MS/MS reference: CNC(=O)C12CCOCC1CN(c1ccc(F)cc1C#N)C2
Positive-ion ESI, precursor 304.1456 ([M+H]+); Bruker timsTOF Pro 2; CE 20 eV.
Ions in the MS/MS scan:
faint, 0-5%: 125.060 [C7H9O2+],154.086 [C8H12NO2+] | moderate, 5-30%: 273.103 [C15H14FN2O2+],286.136 [C16H17FN3O+] | intense, 30-100%: 245.109 [C14H14FN2O+],304.146 [C16H19FN3O2+]
Ion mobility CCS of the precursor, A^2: 165.7
